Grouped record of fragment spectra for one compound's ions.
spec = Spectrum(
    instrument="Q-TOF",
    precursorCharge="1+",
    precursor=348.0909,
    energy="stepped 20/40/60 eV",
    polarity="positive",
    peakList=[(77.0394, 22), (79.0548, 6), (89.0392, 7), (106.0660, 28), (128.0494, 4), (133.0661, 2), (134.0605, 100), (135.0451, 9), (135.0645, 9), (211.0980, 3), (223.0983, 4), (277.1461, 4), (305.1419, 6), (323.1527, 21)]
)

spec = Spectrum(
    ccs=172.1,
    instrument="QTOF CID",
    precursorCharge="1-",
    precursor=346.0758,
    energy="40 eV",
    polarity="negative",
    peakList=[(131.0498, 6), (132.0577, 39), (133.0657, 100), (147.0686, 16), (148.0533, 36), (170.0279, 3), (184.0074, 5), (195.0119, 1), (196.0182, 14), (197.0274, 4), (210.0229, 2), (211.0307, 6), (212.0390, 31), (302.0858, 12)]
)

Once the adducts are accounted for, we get 347.0836 from 348.0909 as [M+H]+, 347.0831 from 346.0758 as [M-H]-.
Question: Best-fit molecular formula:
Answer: C17H17NO5S
Question: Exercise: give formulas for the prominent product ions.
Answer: from the [M+H]+ precursor, 135.0451 C8H7O2+, 134.0605 C8H8NO+, 106.0660 C7H8N+, 89.0392 C7H5+, 77.0394 C6H5+
Question: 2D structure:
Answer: O=C(O)c1cccc(CNS(=O)(=O)c2ccc3c(c2)CCCO3)c1
Question: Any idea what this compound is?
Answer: 3-[(3,4-dihydro-2H-1-benzopyran-6-sulfonamido)methyl]benzoic acid
